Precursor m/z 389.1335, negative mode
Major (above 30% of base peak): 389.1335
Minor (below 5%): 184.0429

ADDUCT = [M-H]-
FORMULA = C20H23FN2O3S
PRECURSOR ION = C20H22FN2O3S-
SMILES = Cc1ccc(S(=O)(=O)NCC2CC(=O)N(Cc3ccc(F)cc3)C2)c(C)c1
INSTRUMENT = Orbitrap ID-X
COLLISION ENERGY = NCE 20
